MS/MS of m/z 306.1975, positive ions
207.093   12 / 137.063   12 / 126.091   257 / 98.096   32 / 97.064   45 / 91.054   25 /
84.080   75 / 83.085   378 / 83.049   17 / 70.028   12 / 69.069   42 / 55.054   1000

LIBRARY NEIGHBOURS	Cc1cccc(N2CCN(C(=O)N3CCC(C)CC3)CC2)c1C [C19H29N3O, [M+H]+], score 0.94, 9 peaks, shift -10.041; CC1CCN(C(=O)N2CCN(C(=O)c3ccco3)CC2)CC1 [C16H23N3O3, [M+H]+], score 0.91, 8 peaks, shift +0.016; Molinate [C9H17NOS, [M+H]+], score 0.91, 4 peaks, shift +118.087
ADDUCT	[M+H]+
NEUTRAL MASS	305.1903
CANDIDATE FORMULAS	C17H24FN3O (-0.4 ppm), C7H22F3N9O (+0.9 ppm), C12H24F5N3 (+3.9 ppm), C10H21F2N9 (+4.7 ppm); 7 CHNOPSFCl formulas within 5 ppm
FORMULA	C17H24FN3O
NAME	4-(4-fluorophenyl)piperazinyl 4-methylpiperidyl ketone
SMILES	C1CN(C(=O)N2CCC(C)CC2)CCN1c1ccc(F)cc1
INSTRUMENT	Orbitrap ID-X
COLLISION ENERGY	NCE 60%
